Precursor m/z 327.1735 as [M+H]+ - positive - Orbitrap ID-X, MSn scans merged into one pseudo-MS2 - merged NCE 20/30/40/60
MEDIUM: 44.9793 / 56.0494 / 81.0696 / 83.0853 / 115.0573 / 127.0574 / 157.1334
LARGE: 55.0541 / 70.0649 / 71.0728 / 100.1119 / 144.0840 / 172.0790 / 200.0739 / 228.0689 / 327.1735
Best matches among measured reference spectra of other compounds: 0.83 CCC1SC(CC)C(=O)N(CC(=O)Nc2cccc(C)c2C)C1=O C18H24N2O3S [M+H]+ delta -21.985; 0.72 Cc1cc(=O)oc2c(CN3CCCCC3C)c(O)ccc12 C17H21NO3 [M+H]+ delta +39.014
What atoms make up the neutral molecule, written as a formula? C16H26N2O3S
Key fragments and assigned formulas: 228.0689 C10H14NO3S+; 172.0790 C8H14NOS+; 144.0840 C7H14NS+
What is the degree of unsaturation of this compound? 5
Assigned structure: CCC1SC(CC)C(=O)N(CC(=O)NC2CCCCC2)C1=O
